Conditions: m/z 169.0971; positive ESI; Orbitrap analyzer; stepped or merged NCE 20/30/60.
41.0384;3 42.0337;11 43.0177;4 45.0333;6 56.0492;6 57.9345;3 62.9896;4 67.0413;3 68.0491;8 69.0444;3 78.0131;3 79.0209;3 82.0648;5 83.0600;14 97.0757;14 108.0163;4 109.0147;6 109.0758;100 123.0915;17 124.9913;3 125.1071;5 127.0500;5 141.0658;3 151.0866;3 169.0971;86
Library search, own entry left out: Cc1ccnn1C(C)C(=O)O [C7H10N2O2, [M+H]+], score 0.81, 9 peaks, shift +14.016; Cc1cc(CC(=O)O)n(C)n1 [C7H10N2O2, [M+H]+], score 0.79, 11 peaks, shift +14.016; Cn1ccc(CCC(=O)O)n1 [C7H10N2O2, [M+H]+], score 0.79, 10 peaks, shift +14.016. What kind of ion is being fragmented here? [M+H]+. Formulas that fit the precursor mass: C8H12N2O2 (-0.3 ppm). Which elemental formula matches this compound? C8H12N2O2. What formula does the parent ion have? C8H13N2O2+. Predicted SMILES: c1nn(C)cc1C(C)CC(=O)O.
